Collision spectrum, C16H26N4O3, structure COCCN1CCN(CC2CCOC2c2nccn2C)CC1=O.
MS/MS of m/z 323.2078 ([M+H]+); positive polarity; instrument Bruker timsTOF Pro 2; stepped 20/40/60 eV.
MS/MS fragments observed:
strong, >30%: m/z 143.118,171.113,323.208
medium, 5-30%: m/z 98.084,100.077,111.092,165.103
weak, <5%: m/z 83.061
